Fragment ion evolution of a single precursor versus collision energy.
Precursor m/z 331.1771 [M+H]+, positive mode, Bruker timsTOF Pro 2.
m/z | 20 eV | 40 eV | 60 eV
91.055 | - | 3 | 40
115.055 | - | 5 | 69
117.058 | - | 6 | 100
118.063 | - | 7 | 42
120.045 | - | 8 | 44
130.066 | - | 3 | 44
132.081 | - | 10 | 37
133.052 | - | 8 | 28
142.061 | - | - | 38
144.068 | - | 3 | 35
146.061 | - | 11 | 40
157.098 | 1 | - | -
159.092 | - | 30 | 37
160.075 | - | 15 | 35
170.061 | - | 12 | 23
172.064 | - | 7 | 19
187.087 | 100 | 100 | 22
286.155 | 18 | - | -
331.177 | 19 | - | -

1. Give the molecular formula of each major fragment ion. 286.155 C16H20N3O2+, 187.087 C11H11N2O+, 172.064 C10H8N2O+, 170.061 C11H8NO+, 159.092 C10H11N2+, 144.068 C9H8N2+, 133.052 C6H5N4+, 120.045 C7H6NO+
2. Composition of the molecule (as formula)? C17H22N4O3
3. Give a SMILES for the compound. COc1ccccc1-n1nccc1CN1CC(OC)CC1C(N)=O
